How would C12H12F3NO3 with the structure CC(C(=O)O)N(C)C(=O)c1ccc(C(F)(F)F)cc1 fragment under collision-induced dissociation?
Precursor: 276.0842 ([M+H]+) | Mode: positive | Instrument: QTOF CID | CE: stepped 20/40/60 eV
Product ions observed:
95.0298 = 8; 125.0205 = 5; 145.0264 = 93 "C7H4F3+"; 173.0221 = 100 "C10H5O3+"; 230.0796 = 8 "C11H11F3NO+"
